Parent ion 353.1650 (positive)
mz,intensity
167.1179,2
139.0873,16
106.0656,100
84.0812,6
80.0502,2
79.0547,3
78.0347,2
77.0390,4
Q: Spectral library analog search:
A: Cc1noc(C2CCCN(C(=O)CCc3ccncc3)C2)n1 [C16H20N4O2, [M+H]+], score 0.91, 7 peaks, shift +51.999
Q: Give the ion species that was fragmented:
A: [M+H]+
Q: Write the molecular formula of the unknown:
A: C16H24N4O3S
Q: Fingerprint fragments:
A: 84.0812 = tetrahydropyridinium (piperidine type)
Q: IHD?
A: 7
Q: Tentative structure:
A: O=C(NCCc1ccncc1)N1CCCC(N2CCCS2(=O)=O)C1
Q: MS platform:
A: Bruker timsTOF Pro 2
Q: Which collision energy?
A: 60 eV
Q: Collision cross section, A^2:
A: 170.8
